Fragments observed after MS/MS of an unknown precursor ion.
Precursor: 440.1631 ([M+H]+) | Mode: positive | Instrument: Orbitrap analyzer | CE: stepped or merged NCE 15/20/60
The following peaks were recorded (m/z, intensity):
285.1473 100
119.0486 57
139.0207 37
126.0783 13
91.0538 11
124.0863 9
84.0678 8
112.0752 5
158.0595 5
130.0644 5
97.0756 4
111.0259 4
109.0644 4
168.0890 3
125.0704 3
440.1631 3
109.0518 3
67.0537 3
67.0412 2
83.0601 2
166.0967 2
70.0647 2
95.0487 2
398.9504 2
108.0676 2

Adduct [M+H]+ -> M = 440.1631 - 1.0073 = 439.1558 Da
102 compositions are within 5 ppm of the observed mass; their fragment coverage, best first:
C18H26ClN7O2S +0.2 ppm, 99%
C17H26N7O3PS +0.6 ppm, 99%
C13H23F2N9O4S -0.8 ppm, 99%
C23H25N3O4S -1.7 ppm, 99%
Rather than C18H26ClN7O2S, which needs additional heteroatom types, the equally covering C23H25N3O4S is selected (-1.7 ppm, RDBE 13).
Consistent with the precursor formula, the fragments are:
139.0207 C7H7OS+, loss of C16H19N3O3
130.0644 C9H8N+, loss of C14H18N2O4S
126.0783 C6H10N2O+, loss of C17H16NO3S
112.0752 C6H10NO+, loss of C17H16N2O3S
97.0756 C5H9N2+, loss of C18H17NO4S
91.0538 C7H7+, loss of C16H19N3O4S
84.0678 C4H8N2+, loss of C19H18NO4S
Fragmentation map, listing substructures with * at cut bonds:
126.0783 *N1CCN(C(C)=O)CC1
112.0752 *CCN(CC*)C(C)=O
84.0678 *N1CCN(*)CC1
Structure: c1(C)ccccc1-c1nc(S(=O)(=O)c2ccc(C)cc2)c(N2CCN(C(C)=O)CC2)o1 (C23H25N3O4S).
